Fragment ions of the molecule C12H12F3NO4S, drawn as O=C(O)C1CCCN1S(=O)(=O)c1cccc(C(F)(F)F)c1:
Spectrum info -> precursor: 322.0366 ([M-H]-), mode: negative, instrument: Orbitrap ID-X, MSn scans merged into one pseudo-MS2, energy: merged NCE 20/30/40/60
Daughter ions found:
strong (>30%): 145.0270 208.9885
medium (5-30%): 68.9957 161.0219 322.0359
weak (<5%): 73.0083 121.0095 189.0169
